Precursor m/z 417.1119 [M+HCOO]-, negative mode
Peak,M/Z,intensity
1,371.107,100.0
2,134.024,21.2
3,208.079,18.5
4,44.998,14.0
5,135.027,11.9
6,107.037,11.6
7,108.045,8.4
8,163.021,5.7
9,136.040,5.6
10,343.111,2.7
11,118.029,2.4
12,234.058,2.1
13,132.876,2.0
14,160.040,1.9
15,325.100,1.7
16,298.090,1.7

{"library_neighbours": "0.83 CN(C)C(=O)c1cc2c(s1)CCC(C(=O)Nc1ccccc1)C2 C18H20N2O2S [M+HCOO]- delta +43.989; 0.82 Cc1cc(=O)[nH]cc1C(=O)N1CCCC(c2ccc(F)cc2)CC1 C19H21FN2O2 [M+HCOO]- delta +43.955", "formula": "C19H20N2O4S", "neutral_losses": "CH2O2 (formic acid from the adduct) to 371.107", "rdbe": "11", "smiles": "CN(C)C(=O)c1cc2c(s1)CCC(C(=O)Nc1ccc3c(c1)OCO3)C2", "name": "N5-(2H-1,3-BENZODIOXOL-5-YL)-N2,N2-DIMETHYL-4,5,6,7-TETRAHYDRO-1-BENZOTHIOPHENE-2,5-DICARBOXAMIDE", "instrument": "Orbitrap ID-X", "collision_energy": "merged NCE 15/20/60"}
